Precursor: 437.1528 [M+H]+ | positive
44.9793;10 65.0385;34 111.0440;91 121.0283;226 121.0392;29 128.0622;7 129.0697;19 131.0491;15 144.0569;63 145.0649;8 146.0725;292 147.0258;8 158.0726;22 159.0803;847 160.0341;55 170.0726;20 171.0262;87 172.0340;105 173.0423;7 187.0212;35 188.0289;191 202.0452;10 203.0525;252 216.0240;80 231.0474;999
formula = C24H24N2O4S
precursor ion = C24H25N2O4S+
smiles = COc1ccc(-c2cc(C(=O)N3CCN(C(=O)c4cccc(O)c4)CC3)sc2C)cc1
instrument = Orbitrap ID-X
collision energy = NCE 60%
